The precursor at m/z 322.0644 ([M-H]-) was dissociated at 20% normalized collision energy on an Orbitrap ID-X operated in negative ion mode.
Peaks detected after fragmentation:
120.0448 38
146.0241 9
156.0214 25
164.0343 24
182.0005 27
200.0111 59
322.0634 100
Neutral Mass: 323.0724
Precursor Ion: C16H14ClFNO3-
Fragments: 200.0111 C8H7ClNO3-, 182.0005 C8H5ClNO2-, 164.0343 C8H6NO3-, 156.0214 C7H7ClNO-, 120.0448 C7H6NO-
Formula: C16H15ClFNO3
Rdbe: 9
Groups: phenol; carbamate; benzene ring; aryl fluoride; aryl chloride
Smiles: O=C(NCc1ccc(Cl)c(O)c1)OCCc1ccc(F)cc1
Name: 4-FLUOROPHENETHYL 4-CHLORO-3-HYDROXYBENZYLCARBAMATE
